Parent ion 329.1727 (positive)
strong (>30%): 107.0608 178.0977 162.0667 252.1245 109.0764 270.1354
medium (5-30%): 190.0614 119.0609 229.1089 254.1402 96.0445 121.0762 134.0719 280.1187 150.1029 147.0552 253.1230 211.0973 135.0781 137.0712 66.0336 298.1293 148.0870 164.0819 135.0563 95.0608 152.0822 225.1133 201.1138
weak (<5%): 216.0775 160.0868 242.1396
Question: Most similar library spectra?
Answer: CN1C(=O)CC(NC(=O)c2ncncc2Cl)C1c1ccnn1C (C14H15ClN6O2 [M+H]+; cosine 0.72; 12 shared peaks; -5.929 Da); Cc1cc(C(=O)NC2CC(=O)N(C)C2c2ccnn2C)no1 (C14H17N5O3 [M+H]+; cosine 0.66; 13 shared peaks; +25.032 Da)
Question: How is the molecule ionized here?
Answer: [M+H]+
Question: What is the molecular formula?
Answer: C16H20N6O2
Question: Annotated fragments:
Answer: 178.0977 C9H12N3O+; 162.0667 C8H8N3O+; 107.0608 C6H7N2+
Question: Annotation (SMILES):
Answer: O=C1CC(NC(=O)c2cc(C)nc(C)n2)C(c2ccnn2C)N1C
Question: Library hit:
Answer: 2,6-dimethyl-N-[(2R,3R)-1-methyl-2-(1-methyl-1H-pyrazol-5-yl)-5-oxopyrrolidin-3-yl]pyrimidine-4-carboxamide
Question: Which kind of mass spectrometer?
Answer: Bruker timsTOF Pro 2
Question: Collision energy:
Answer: 40 eV
Question: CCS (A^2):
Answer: 187.5
